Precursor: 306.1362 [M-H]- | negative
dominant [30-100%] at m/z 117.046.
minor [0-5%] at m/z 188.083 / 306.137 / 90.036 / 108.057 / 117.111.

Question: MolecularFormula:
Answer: C17H17N5O
Question: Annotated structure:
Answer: Cc1ccnc(C(NC(=O)Nc2ccc(C#N)cc2)C2CC2)n1
Question: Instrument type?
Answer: Bruker timsTOF Pro 2
Question: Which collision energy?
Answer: stepped 20/40/60 eV
Question: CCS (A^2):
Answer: 183.6
